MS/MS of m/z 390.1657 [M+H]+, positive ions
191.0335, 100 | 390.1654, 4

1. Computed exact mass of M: 389.1573
2. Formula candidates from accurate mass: C20H21F6N (+1.6 ppm), C20H24FN3O2S (+2.8 ppm), C14H23N5O8 (+9.7 ppm); 103 CHNOPSFCl formulas within 10 ppm
3. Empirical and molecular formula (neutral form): C20H24FN3O2S
4. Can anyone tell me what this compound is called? N-[3-(4-{[5-(3-fluorophenyl)thiophen-2-yl]methyl}piperazin-1-yl)-3-oxopropyl]acetamide
5. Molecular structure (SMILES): CC(=O)NCCC(=O)N1CCN(Cc2ccc(-c3cccc(F)c3)s2)CC1
6. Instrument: Bruker timsTOF Pro 2
7. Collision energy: 20 eV
8. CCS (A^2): 192.5
